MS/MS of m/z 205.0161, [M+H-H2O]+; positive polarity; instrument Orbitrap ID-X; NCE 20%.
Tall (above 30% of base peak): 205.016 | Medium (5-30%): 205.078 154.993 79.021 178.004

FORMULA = C10H7ClN2O2
SMILES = O=C(O)c1cn[nH]c1-c1ccc(Cl)cc1
